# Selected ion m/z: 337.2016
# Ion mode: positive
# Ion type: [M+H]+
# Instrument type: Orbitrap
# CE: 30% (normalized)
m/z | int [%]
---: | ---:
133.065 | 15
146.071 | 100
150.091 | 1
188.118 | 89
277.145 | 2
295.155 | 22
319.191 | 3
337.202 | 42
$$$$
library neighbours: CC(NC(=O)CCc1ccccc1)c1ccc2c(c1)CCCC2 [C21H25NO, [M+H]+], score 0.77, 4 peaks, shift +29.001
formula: C20H24N4O
smiles: c1(CCNC(=O)c2cc(C)cc(C)c2)nc2cccnc2n1C(C)C
name: 3,5-DIMETHYL-N-{2-[3-(PROPAN-2-YL)-3H-IMIDAZO[4,5-B]PYRIDIN-2-YL]ETHYL}BENZAMIDE
